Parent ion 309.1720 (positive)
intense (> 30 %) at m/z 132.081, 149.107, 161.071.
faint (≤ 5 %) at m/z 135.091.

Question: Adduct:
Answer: [M+H]+
Question: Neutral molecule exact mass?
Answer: 308.1637
Question: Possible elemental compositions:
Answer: C18H20N4O (+3.3 ppm), C10H21F5N4O (+3.8 ppm), C8H18F2N10O (+4.6 ppm); 13 CHNOPSFCl formulas within 5 ppm
Question: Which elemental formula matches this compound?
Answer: C18H20N4O
Question: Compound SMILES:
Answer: O=C(Nc1ccc2c(n1)CCC2)NC(c1ccccn1)C1CC1
Question: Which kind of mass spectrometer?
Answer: Orbitrap ID-X
Question: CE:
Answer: 20% (normalized)
